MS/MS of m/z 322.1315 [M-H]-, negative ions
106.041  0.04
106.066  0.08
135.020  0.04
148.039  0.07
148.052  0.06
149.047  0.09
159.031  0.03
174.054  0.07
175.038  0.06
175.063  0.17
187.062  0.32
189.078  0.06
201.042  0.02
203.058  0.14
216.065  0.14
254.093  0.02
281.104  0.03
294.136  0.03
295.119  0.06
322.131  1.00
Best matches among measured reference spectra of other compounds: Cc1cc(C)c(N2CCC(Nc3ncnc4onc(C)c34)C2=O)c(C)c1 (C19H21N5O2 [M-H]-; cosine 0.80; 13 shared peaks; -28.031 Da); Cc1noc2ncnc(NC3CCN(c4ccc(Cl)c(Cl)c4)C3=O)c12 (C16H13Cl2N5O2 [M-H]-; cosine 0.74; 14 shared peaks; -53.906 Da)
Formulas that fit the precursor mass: C17H17N5O2 (+1.7 ppm), C9H21N7O4S (+3.7 ppm), C11H21F4NO5 (+9.9 ppm); 35 CHNOPSFCl formulas within 10 ppm
Composition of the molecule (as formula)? C17H17N5O2
Elemental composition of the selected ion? C17H16N5O2-
Degrees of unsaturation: 12
Annotated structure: Cc1ccc(N2CCC(Nc3ncnc4onc(C)c34)C2=O)cc1
Instrument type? Bruker timsTOF Pro 2
Collision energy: stepped 20/40/60 eV
CCS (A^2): 182.0
